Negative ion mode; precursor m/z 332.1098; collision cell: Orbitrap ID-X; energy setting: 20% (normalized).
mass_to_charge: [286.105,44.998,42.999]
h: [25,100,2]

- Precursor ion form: [M+HCOO]-
- MolecularFormula: C18H14BNO2
- What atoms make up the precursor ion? C19H15BNO4-
- Product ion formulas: 286.105 C18H13BNO2-
- Assigned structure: OB(O)c1ccc(-n2c3ccccc3c3ccccc32)cc1
